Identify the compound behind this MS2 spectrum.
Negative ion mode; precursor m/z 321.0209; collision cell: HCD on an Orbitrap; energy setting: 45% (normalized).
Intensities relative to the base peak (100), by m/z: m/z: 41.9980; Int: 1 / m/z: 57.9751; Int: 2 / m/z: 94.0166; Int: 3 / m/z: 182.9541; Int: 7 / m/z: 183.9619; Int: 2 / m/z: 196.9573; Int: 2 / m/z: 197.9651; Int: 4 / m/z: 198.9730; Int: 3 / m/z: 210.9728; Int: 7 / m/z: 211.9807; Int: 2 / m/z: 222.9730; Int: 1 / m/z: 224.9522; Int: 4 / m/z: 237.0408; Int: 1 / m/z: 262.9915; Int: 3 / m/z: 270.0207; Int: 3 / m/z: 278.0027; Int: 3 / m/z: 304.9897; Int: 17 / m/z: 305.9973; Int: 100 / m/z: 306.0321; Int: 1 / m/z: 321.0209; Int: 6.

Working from [M-H]-: M = 321.0209 + 1.0073 = 322.0282 Da.
Of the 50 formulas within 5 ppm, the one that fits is C13H11ClN4O2S (-2.9 ppm, RDBE 10).
Taking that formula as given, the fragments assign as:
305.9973 C12H7ClN4O2S-, loss of a methyl radical (CH3)
304.9897 C12H6ClN4O2S-, loss of CH4
270.0207 C12H6N4O2S-, loss of CH4Cl
224.9522 C8H2ClN2O2S-, loss of C5H8N2
210.9728 C8H4ClN2OS-, loss of C5H6N2O
198.9730 C7H4ClN2OS-, loss of C6H6N2O
197.9651 C7H3ClN2OS-, loss of C6H7N2O
Substructure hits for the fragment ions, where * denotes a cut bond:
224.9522 *Oc1ccc(Cl)c2sc(NC(*)=O)nc12
210.9728 *Nc1nc2c(OC)ccc(Cl)c2s1
198.9730 *Nc1nc2c(O*)ccc(Cl)c2s1
197.9651 *Nc1nc2c(O*)ccc(Cl)c2s1
Structure: COc1ccc(Cl)c2sc(NC(=O)c3ccnn3C)nc12 (C13H11ClN4O2S).
